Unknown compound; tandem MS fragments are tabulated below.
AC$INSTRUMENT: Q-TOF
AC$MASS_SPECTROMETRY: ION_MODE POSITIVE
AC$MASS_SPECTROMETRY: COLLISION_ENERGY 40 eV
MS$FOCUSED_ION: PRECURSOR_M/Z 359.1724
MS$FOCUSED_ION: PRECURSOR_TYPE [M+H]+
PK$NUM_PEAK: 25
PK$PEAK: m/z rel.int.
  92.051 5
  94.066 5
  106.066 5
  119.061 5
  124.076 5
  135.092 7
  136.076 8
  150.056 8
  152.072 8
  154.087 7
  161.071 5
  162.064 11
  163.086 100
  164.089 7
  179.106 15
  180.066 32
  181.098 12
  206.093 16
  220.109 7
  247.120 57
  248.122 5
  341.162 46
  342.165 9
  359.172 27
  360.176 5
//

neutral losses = H2O (water) to 341.162
formula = C18H22N4O4
smiles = O=C(Nc1ccc(N2CCOCC2)cn1)c1coc(C2CCOCC2)n1
